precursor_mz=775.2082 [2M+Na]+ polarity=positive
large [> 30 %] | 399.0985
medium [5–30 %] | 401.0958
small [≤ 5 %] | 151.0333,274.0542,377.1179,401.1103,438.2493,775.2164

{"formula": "C18H20N2O5S", "fragments": "399.0985 C18H20N2NaO5S+", "groups": "carboxylic acid; amide; aniline nitrogen; sulfonamide; benzene ring", "smiles": "Cc1cccc(NS(=O)(=O)c2cccc(C(=O)NCC(C)C(=O)O)c2)c1", "instrument": "Bruker timsTOF Pro 2", "collision_energy": "stepped 20/40/60 eV", "ccs": "259.3"}
